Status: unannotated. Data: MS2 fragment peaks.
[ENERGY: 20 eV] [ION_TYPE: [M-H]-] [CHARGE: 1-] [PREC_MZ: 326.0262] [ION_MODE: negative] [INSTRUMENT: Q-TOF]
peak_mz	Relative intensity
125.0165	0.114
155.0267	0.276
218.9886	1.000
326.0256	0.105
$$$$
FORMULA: C14H14ClNO4S
SMILES: COc1cc(C)c(Cl)cc1S(=O)(=O)Nc1ccccc1O
NAME: 5-chloro-N-(2-hydroxyphenyl)-2-methoxy-4-methylbenzene-1-sulfonamide
